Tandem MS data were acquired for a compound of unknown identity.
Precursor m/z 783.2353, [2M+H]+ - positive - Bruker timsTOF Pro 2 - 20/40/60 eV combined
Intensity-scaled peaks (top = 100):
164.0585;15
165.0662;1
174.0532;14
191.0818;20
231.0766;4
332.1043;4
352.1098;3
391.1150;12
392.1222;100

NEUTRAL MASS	391.1144
PRECURSOR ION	C38H33F6N6O6+
FORMULA	C19H16F3N3O3
RDBE	12
GROUPS	lactam; aniline nitrogen; benzene ring; trifluoromethyl
SMILES	O=C1COc2cc(NC3CCN(c4ccccc4C(F)(F)F)C3=O)ccc2N1
